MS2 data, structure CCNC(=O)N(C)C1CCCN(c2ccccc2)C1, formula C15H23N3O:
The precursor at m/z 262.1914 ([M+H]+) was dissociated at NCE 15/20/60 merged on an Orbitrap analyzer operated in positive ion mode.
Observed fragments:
(55.0540, 3), (95.0489, 4), (104.0492, 20), (106.0649, 5), (118.0650, 8), (130.0650, 7), (132.0807, 24), (158.0964, 15), (160.1120, 100), (191.1542, 69), (262.1915, 13)
